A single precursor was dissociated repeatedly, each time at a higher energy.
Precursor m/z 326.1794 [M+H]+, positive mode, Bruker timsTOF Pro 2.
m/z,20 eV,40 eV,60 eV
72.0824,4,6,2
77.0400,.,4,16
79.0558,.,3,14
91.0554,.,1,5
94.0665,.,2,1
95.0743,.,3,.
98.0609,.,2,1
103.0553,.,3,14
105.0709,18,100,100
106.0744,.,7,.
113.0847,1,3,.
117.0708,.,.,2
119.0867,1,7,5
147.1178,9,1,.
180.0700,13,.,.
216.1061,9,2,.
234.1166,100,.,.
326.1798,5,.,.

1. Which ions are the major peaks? 234.1166 C10H20NO3S+, 180.0700 C6H14NO3S+, 79.0558 C6H7+, 77.0400 C6H5+
2. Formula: C17H27NO3S
3. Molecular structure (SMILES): Cc1ccccc1C(C)(C)CNC(=O)CS(=O)(=O)CC(C)C
